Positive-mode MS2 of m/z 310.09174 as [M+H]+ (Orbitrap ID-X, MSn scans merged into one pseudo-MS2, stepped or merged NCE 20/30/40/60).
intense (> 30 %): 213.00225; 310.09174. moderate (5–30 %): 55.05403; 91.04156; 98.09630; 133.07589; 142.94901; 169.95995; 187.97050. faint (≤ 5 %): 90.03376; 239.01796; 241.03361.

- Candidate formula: C14H20BrN3
- Assigned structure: Cc1nc(N2CCN(CC3CC3)CC2)ccc1Br
- Compound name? 1-(5-Bromo-6-methylpyridin-2-yl)-4-(cyclopropylmethyl)piperazine
